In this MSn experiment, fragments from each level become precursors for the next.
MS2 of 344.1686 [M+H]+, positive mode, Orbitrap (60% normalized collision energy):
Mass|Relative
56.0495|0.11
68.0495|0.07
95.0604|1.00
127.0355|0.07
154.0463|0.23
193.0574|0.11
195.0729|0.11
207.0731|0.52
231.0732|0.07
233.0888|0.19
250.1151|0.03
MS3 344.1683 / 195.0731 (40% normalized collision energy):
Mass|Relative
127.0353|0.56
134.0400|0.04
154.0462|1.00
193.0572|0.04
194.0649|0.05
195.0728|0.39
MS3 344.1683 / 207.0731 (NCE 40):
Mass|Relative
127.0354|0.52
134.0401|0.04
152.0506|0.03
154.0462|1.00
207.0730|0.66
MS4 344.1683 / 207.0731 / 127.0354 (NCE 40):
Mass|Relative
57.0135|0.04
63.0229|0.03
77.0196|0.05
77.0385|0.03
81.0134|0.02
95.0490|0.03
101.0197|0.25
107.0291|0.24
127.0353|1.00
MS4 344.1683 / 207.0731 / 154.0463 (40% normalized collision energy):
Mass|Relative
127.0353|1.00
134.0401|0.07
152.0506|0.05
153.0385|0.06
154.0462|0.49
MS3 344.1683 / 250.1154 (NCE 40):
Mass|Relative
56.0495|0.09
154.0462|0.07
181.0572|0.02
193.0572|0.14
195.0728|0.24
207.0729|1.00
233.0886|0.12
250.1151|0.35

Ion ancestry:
C18H20F2N5+, minus C8H11N3 gives C10H9F2N2+
C18H20F2N5+, minus C7H11N3 gives C11H9F2N2+, minus C3H3N gives C8H6F2N+
C18H20F2N5+, minus C5H6N2 gives C13H14F2N3+
Q: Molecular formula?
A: C18H19F2N5
Q: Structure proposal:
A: Cc1cn[nH]c1CNC1CCc2nc(-c3ccc(F)cc3F)cn2C1
